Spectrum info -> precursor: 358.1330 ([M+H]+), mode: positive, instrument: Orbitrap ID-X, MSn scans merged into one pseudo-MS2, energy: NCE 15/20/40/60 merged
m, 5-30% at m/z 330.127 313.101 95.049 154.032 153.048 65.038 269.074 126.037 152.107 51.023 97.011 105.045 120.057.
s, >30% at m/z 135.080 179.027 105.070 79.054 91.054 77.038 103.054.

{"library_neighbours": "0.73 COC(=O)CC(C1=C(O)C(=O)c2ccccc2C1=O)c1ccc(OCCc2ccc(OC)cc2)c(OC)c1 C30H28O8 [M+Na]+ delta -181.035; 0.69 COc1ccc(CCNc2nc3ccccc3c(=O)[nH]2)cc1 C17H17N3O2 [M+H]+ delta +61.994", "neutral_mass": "357.1259", "formula": "C17H19N5O2S", "fragments": "135.080 C9H11O+; 105.070 C8H9+; 79.054 C6H7+", "groups": "amide; methoxy; benzene ring; thiophene", "smiles": "COc1ccc(CCNC(=O)c2c(-n3cnnn3)sc(C)c2C)cc1"}
